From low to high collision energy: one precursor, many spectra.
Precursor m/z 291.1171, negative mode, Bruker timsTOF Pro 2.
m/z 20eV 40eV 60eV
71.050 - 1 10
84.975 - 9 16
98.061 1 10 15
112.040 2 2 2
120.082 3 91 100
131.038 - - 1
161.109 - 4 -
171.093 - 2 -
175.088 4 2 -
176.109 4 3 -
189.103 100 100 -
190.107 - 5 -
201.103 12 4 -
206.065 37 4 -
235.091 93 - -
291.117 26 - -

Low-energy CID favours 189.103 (C11H13N2O-), whereas high-energy CID favours 120.082 (C8H10N-).
Q: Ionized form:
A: [M-H]-
Q: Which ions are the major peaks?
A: 235.091 C12H15N2OS-; 206.065 C11H12NOS-; 201.103 C12H13N2O-; 189.103 C11H13N2O-; 120.082 C8H10N-; 98.061 C5H8NO-; 84.975 C3HOS-; 71.050 C4H7O-
Q: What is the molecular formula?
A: C15H20N2O2S
Q: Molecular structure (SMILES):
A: CCC(=O)N1CSCC1C(=O)Nc1ccc(C)cc1C
